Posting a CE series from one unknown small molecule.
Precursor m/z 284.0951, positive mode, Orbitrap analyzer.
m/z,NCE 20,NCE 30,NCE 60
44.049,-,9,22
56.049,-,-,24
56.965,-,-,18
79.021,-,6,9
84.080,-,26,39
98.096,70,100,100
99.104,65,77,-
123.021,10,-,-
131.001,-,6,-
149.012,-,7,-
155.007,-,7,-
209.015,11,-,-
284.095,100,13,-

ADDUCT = [M+H]+
FRAGMENTS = 84.080 C5H10N+, 56.049 C3H6N+, 44.049 C2H6N+
FORMULA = C13H17NO4S
SMILES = CC1CCN(S(=O)(=O)c2ccc(C(=O)O)cc2)CC1
